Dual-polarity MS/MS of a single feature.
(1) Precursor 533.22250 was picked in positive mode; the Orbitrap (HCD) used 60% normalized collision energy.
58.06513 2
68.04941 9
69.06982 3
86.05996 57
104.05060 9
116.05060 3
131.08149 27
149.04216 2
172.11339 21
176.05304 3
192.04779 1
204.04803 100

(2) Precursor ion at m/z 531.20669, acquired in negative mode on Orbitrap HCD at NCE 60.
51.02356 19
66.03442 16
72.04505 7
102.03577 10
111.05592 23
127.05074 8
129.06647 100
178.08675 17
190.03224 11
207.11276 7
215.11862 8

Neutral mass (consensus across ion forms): 532.2152 from 533.22250 as [M+H]+; 532.2140 from 531.20669 as [M-H]-
Q: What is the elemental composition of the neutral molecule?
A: C26H33FN4O5S
Q: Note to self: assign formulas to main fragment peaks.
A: from the [M-H]- precursor, 178.08675 C10H12NO2-, 129.06647 C5H9N2O2-, 111.05592 C5H7N2O-, 66.03442 C4H4N-, 51.02356 C4H3-
Q: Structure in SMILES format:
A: Cc1ncsc1-c1ccc(CNC(=O)C2CC(O)CN2C(=O)C(NC(=O)C2(F)CC2)C(C)(C)C)c(O)c1
